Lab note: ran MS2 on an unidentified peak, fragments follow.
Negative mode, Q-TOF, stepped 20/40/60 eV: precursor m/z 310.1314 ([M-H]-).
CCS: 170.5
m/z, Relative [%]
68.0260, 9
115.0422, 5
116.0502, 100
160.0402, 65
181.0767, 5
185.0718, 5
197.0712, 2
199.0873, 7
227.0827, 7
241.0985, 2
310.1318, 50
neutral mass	311.1382
precursor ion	C16H16N5O2-
fragments	227.0827 C13H11N2O2-; 199.0873 C12H11N2O-; 185.0718 C11H9N2O-; 181.0767 C12H9N2-; 116.0502 C8H6N-; 115.0422 C8H5N-; 68.0260 C2H2N3-
formula	C16H17N5O2
rdbe	11
groups	amide; benzene ring; indole; morpholine
smiles	C1COC(Cn2ccnn2)CN1C(=O)c1cc2ccccc2[nH]1
